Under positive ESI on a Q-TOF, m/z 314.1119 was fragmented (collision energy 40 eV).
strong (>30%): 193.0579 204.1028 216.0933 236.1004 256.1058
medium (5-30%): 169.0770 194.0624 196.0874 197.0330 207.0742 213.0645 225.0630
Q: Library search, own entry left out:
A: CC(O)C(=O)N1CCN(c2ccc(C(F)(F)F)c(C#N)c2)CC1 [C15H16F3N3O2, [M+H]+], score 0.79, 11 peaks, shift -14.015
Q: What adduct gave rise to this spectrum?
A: [M+H]+
Q: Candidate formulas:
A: C17H16FN3S (-0.9 ppm), C14H14F3N3O2 (+2.6 ppm), C14H17F2N3OS (-4.5 ppm); 46 CHNOPSFCl formulas within 10 ppm
Q: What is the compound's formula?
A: C14H14F3N3O2
Q: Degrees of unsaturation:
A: 8
Q: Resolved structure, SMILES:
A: N1(c2ccc(C(F)(F)F)c(C#N)c2)CCN(C(=O)CO)CC1
